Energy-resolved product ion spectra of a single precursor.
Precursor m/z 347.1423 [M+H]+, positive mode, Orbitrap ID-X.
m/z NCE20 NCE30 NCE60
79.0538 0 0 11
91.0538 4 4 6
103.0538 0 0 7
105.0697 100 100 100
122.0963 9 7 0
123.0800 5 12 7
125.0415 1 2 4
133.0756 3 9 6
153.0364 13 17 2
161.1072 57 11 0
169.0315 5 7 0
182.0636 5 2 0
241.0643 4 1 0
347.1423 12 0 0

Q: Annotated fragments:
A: 161.1072 C10H13N2+, 153.0364 C8H9OS+, 105.0697 C8H9+, 79.0538 C6H7+
Q: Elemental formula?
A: C18H22N2O3S
Q: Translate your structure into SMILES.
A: Cc1ccc(C)c(S(=O)(=O)NCC(=O)NCCc2ccccc2)c1
